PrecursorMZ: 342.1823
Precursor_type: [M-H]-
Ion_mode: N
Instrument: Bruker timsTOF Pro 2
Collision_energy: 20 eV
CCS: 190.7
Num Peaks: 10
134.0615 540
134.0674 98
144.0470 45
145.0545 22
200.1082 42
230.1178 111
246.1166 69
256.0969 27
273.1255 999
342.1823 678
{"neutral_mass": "343.1896", "precursor_ion": "C19H24N3O3-", "fragments": "230.1178 C14H16NO2-, 200.1082 C13H14NO-, 144.0470 C9H6NO-, 134.0615 C8H8NO-", "formula": "C19H25N3O3", "rdbe": "9", "smiles": "C1(C(NC(=O)c2ccccc2C)c2nc(C(C)C)no2)CCOCC1"}
